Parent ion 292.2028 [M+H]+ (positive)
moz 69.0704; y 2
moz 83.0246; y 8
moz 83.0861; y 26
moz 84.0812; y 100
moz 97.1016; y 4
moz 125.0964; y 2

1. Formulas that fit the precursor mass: C9H25N9S (+0.6 ppm), C16H25N3O2 (+2.9 ppm), C11H26ClN7 (+5.8 ppm); 9 CHNOPSFCl formulas within 10 ppm
2. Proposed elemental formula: C16H25N3O2
3. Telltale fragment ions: 84.0812 = tetrahydropyridinium (piperidine type)
4. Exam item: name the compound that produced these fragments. 3-cyclopropyl-3-methyl-1-[2-(3-methyl-1,2,4-oxadiazol-5-yl)piperidin-1-yl]butan-1-one
5. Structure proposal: Cc1noc(C2CCCCN2C(=O)CC(C)(C)C2CC2)n1
6. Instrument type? Bruker timsTOF Pro 2
7. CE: 40 eV
8. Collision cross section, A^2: 170.9
